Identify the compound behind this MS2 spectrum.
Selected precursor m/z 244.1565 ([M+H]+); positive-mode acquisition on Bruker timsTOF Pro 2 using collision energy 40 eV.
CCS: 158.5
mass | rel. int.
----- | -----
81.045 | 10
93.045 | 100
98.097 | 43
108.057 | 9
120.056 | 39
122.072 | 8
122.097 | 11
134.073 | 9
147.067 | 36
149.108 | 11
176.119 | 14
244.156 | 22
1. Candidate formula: C13H17N5
2. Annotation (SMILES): CC1CCCN(c2cncc(-n3cccn3)n2)C1
